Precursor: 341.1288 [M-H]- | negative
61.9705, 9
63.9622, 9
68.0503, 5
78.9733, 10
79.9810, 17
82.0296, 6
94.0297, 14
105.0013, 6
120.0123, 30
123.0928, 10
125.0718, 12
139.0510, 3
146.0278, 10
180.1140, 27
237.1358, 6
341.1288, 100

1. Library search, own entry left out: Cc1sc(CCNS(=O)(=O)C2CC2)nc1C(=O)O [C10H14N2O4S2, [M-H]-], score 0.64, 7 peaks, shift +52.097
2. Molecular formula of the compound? C14H22N4O4S
3. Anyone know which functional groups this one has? sulfonamide, piperidine, pyrimidine
4. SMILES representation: C1(NS(=O)(=O)C2CC2)CCN(c2cn(C)c(=O)n(C)c2=O)CC1
5. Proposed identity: N-[1-(1,3-dimethyl-2,4-dioxo-1,2,3,4-tetrahydropyrimidin-5-yl)piperidin-4-yl]cyclopropanesulfonamide
6. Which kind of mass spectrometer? Orbitrap ID-X, MSn scans merged into one pseudo-MS2
7. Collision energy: merged NCE 20/40/45/60
